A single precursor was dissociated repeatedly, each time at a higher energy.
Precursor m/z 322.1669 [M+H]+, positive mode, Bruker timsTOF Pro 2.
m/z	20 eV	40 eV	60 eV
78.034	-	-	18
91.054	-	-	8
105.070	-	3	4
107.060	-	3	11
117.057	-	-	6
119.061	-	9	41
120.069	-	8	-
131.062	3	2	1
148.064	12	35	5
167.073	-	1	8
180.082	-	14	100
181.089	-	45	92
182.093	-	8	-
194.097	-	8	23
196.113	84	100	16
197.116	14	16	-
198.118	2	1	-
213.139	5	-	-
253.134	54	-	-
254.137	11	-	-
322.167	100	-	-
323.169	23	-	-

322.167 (C18H20N5O+) dominates at low energy and 180.082 (C13H10N+) at high energy.
fragments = 253.134 C16H17N2O+; 196.113 C14H14N+; 194.097 C14H12N+; 181.089 C13H11N+; 180.082 C13H10N+; 119.061 C7H7N2+; 107.060 C6H7N2+; 78.034 C5H4N+
formula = C18H19N5O
smiles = Cc1ccc(CC(NC(=O)Cn2cncn2)c2ccccn2)cc1
